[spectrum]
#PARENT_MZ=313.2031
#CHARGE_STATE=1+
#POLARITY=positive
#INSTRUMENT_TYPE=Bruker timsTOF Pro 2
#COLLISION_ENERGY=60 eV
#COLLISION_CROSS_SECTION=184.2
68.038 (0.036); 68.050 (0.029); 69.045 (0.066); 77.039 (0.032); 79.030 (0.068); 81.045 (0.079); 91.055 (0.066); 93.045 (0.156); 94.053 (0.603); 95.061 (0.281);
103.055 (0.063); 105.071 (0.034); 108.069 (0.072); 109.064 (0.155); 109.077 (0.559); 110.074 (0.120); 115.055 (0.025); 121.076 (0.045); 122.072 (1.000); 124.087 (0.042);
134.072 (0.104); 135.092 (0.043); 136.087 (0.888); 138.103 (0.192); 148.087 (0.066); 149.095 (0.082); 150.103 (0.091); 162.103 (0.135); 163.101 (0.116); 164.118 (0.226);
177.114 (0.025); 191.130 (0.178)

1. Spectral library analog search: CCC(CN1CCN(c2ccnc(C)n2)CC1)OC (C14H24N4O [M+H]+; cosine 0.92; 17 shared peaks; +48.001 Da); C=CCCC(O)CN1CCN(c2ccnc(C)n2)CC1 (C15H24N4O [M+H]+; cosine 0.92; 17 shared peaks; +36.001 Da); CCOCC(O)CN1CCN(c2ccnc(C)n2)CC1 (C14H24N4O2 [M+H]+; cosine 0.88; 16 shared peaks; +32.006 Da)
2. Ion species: [M+H]+
3. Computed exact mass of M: 312.1950
4. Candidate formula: C18H24N4O
5. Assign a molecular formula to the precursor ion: C18H25N4O+
6. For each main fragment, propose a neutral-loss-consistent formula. 164.118 C9H14N3+; 136.087 C7H10N3+; 122.072 C6H8N3+; 95.061 C5H7N2+; 94.053 C5H6N2+
7. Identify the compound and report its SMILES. COC(CN1CCN(c2ccnc(C)n2)CC1)c1ccccc1
